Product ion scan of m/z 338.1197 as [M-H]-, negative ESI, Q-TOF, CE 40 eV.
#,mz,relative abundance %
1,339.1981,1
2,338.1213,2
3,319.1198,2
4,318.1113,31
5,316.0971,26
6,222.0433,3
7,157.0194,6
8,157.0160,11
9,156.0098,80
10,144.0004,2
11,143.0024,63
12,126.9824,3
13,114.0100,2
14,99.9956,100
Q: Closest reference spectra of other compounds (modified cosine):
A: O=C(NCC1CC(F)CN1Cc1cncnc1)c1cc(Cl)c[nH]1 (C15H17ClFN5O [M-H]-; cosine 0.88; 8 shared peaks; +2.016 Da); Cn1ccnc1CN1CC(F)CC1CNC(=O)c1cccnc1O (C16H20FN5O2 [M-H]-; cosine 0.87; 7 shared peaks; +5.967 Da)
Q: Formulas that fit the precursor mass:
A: C16H17N7S (+1.1 ppm), C15H19ClFN5O (+2.2 ppm), C13H18FN7OS (-2.3 ppm); 55 CHNOPSFCl formulas within 10 ppm
Q: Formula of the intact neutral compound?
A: C15H19ClFN5O
Q: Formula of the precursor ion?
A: C15H18ClFN5O-
Q: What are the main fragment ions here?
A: 318.1113 C15H17ClN5O-; 222.0433 C10H9ClN3O-; 143.0024 C5H4ClN2O-; 99.9956 C4H3ClN-
Q: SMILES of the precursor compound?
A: Cn1nccc1CN1CC(F)CC1CNC(=O)c1cc(Cl)c[nH]1
